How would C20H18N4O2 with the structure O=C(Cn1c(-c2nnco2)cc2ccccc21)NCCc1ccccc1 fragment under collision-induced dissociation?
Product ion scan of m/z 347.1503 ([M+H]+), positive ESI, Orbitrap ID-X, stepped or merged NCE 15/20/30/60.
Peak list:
105.070 34 C8H9+ | 115.054 20 C9H7+ | 116.049 90 C8H6N+ | 128.049 35 C9H6N+ | 143.060 52 C9H7N2+ | 144.044 247 | 146.060 41 C9H8NO+ | 161.047 35 | 161.071 112 | 171.055 80 C10H7N2O+ | 198.066 872 C11H8N3O+ | 216.077 32 | 226.061 1000 C12H8N3O2+ | 347.150 201 C20H19N4O2+
